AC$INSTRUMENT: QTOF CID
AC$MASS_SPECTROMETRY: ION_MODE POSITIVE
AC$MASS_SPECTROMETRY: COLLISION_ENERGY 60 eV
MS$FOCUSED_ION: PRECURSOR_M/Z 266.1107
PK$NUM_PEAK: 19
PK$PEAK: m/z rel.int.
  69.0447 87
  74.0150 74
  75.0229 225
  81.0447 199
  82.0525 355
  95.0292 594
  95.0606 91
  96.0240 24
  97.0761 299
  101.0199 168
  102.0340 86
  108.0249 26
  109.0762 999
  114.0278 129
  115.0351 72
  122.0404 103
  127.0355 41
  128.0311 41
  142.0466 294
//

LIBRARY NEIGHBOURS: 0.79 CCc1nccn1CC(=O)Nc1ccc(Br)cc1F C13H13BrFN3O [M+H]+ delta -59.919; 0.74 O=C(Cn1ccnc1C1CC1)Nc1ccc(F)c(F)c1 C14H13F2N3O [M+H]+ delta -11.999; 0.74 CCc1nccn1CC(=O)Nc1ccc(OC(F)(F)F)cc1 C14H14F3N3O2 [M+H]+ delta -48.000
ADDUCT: [M+H]+
FORMULA: C13H13F2N3O
FRAGMENTS: 142.0466 C7H6F2N+, 114.0278 C6H4F2+, 109.0762 C6H9N2+, 97.0761 C5H9N2+, 95.0292 C6H4F+, 82.0525 C4H6N2+, 81.0447 C4H5N2+, 75.0229 C6H3+
SMILES: CCc1nccn1CC(=O)Nc1cc(F)ccc1F
NAME: N-(2,5-difluorophenyl)-2-(2-ethyl-1H-imidazol-1-yl)acetamide
